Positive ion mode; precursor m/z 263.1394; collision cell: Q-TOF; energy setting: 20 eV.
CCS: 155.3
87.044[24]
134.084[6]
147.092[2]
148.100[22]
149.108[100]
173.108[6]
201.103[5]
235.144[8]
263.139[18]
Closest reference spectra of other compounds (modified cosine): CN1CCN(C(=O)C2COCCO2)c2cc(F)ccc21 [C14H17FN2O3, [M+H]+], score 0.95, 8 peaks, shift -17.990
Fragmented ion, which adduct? [M+H]+
Formulas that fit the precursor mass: C14H18N2O3 (+1.5 ppm), C9H19ClN6O (+4.7 ppm), C9H18F4N2O2 (+6.4 ppm), C12H15FN6 (-8.0 ppm), C14H21ClF2 (+8.2 ppm); 13 CHNOPSFCl formulas within 10 ppm
Molecular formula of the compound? C14H18N2O3
What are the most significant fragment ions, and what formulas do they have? 235.144 C13H19N2O2+, 173.108 C11H13N2+, 149.108 C9H13N2+, 148.100 C9H12N2+, 87.044 C4H7O2+
Proposed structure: CN1CCN(C(=O)C2COCCO2)c2ccccc21
Which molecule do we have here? 1-(1,4-dioxane-2-carbonyl)-4-methyl-1,2,3,4-tetrahydroquinoxaline
